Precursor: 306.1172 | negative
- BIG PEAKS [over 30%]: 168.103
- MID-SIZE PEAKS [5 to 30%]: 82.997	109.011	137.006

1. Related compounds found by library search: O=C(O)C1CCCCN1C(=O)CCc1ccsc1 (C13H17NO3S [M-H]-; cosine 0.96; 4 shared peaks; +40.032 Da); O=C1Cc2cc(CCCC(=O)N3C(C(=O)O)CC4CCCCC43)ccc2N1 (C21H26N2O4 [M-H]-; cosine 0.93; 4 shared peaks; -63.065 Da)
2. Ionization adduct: [M-H]-
3. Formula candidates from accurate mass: C14H15F2N5O (0.0 ppm), C16H21NO3S (+0.9 ppm), C16H19ClFN3 (-2.2 ppm), C12H20F2N3O2P (-5.4 ppm); 32 CHNOPSFCl formulas within 10 ppm
4. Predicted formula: C16H21NO3S
5. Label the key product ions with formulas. 168.103 C9H14NO2-, 137.006 C7H5OS-, 109.011 C6H5S-, 82.997 C4H3S-
6. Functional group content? carboxylic acid, amide, pyrrolidine, thiophene
7. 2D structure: O=C(O)C1CC2CCCCC2N1C(=O)CCc1ccsc1
8. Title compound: 1-[3-(thiophen-3-yl)propanoyl]-octahydro-1H-indole-2-carboxylic acid
9. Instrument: Bruker timsTOF Pro 2
10. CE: 60 eV
11. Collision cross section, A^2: 175.0
